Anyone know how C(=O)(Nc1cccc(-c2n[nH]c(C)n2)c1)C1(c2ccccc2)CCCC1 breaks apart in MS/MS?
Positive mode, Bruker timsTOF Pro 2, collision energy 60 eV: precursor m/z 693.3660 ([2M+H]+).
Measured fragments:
mz,intensity,formula
347.1879,100,C21H23N4O+
145.1020,11,C11H13+
175.0988,5,C9H11N4+
